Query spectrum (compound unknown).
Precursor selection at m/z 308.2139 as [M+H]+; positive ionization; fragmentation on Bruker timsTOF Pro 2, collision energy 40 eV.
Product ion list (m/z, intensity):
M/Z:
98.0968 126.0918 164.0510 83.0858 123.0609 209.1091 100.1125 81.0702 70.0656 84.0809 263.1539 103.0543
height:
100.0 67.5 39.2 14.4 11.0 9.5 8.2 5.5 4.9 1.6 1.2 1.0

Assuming [M+H]+, subtracting the adduct gives 308.2139 - 1.0073 = 307.2066 Da for the neutral.
Within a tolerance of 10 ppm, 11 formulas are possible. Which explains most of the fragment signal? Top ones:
C17H26FN3O +2.1 ppm, 100%
C10H23F2N9 +7.1 ppm, 95%
C12H29N5O2S +7.9 ppm, 85%
Fragment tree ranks C17H26FN3O first (+2.1 ppm, RDBE 6).
Proposed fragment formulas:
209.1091 C11H14FN2O+, loss of C6H13N
164.0510 C9H7FNO+, loss of C8H20N2
126.0918 C7H12NO+, loss of C10H15FN2
123.0609 C8H8F+, loss of C9H19N3O
100.1125 C6H14N+, loss of C11H13FN2O
98.0968 C6H12N+, loss of C11H15FN2O
83.0858 C6H11+, loss of C11H16FN3O
81.0702 C6H9+, loss of C11H18FN3O
70.0656 C4H8N+, loss of C13H19FN2O
Cleaved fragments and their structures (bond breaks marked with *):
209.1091 *C(=O)NCc1ccc(F)c(CN(C)C)c1
164.0510 *Cc1cc(CNC(*)=O)ccc1F
126.0918 *C(=O)N1CCCCC1C
123.0609 *Cc1ccc(F)c(C*)c1
Here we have N-({3-[(dimethylamino)methyl]-4-fluorophenyl}methyl)-2-methylpiperidine-1-carboxamide, C17H26FN3O, whose SMILES is CC1CCCCN1C(=O)NCc1ccc(F)c(CN(C)C)c1.
